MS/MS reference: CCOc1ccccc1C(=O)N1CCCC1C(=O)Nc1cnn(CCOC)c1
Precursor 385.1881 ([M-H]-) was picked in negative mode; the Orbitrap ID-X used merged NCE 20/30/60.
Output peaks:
385.1877 100.0 C20H25N4O4-, 357.1564 17.1 C18H21N4O4-, 260.1032 7.9, 237.1350 29.5 C11H17N4O2-, 235.0828 7.2 C10H11N4O3-, 204.0656 6.6 C11H10NO3-, 190.0865 11.3 C11H12NO2-, 172.0761 50.2 C11H10NO-, 160.0761 8.2 C10H10NO-, 144.0448 33.6 C9H6NO-, 114.0555 6.5, 108.0198 15.2 C4H2N3O-, 93.0340 9.6 C6H5O-, 67.0184 5.8 C4H3O-, 41.9981 5.3 CNO-
